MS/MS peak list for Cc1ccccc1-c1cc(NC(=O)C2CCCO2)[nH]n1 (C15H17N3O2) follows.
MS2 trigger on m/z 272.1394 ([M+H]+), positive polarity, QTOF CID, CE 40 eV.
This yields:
174.103(100.0)
200.083(20.4)
132.082(15.9)
184.089(14.7)
157.077(10.9)
130.066(10.4)
71.050(7.5)
91.055(7.2)
